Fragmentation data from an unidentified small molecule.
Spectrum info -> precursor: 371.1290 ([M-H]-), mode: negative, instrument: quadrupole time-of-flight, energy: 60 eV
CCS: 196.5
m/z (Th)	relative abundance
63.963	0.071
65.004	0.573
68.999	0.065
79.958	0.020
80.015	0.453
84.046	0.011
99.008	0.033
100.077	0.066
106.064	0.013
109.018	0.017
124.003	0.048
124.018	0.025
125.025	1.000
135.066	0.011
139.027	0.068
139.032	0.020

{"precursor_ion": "C16H23N2O6S-", "fragments": "125.025 C6H5O3-; 100.077 C5H10NO-; 65.004 C4HO-; 63.963 O2S-", "formula": "C16H24N2O6S", "rdbe": "6", "smiles": "c1oc(S(=O)(=O)NC2CCN(C(=O)CC(C)C)CC2)cc1C(=O)OC"}
